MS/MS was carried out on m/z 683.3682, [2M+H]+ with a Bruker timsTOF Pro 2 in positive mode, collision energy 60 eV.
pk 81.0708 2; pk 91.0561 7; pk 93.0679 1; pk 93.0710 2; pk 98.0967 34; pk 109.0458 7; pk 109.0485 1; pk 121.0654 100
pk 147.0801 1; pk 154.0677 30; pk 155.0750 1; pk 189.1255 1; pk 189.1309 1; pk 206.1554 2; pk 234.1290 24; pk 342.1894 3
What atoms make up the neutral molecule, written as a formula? C21H24FNO2. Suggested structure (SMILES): COc1ccccc1C1(CNC(=O)Cc2ccc(F)cc2)CCCC1.
